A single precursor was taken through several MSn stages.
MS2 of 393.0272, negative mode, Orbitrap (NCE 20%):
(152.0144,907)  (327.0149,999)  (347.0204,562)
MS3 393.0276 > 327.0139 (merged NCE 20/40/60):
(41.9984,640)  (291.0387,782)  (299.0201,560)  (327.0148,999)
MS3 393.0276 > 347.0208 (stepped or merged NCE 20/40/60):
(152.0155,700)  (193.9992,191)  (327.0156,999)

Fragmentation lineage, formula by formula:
C15H10ClF4N2O4- -(CH3FO2)-> C14H7ClF3N2O2-
C15H10ClF4N2O4- -(CH2O2)-> C14H8ClF4N2O2-
{"adduct": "[M+HCOO]-", "formula": "C14H9ClF4N2O2", "smiles": "O=C(Nc1ccc(Cl)c(C(F)(F)F)c1)Nc1ccc(O)cc1F"}
